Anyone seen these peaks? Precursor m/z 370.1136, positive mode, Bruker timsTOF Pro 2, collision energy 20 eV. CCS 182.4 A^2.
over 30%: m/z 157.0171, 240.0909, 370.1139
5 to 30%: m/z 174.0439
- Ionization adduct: [M+H]+
- Empirical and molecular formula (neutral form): C17H18ClF2N3O2
- Compound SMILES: Cc1c(Cl)c(C(=O)NC2CCCC2Oc2cc(F)cc(F)c2)nn1C
